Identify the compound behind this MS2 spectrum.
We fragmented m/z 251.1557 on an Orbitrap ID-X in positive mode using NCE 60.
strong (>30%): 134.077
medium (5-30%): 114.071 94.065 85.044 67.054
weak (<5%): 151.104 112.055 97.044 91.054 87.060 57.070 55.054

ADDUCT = [M+H]+
NEUTRAL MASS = 250.1493
PRECURSOR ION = C11H21F2N2O2+
FRAGMENTS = 134.077 C6H10F2N+, 114.071 C6H9FN+, 94.065 C6H8N+
DIAGNOSTIC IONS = 57.070 = butyl cation
FORMULA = C11H20F2N2O2
RDBE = 2
GROUPS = secondary amine; carbamate; piperidine
SMILES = CC(C)(C)OC(=O)NCC1CCC(F)(F)CN1
